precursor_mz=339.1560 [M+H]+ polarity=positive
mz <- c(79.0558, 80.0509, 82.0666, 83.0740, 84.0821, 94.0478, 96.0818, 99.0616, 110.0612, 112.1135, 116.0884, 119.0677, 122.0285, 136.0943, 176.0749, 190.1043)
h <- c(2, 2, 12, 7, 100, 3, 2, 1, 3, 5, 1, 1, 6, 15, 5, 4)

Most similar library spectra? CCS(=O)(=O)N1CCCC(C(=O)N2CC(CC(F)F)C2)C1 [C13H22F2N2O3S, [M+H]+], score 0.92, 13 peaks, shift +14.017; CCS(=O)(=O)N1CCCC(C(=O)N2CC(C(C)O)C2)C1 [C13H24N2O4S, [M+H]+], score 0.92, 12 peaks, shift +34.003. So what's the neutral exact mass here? 338.1476. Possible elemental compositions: C14H27O7P (-2.1 ppm), C14H24F2N2O3S (+3.4 ppm), C12H21F3N6S (-3.9 ppm), C14H24F6S (-4.6 ppm); 51 CHNOPSFCl formulas within 10 ppm. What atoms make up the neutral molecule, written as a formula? C14H24F2N2O3S. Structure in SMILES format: CCS(=O)(=O)N1CCCC(C(=O)N2CC(C)(CC(F)F)C2)C1. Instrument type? Bruker timsTOF Pro 2. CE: 60 eV.
